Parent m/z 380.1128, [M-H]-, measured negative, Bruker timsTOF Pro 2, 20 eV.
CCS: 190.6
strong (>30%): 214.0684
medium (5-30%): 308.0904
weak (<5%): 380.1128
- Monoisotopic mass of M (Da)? 381.1188
- Write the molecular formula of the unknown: C19H18F3NO4
- Note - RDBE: 10
- Best-matching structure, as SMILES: COc1ccc(CC(=O)N(CCC(=O)O)Cc2ccc(F)c(F)c2)cc1F
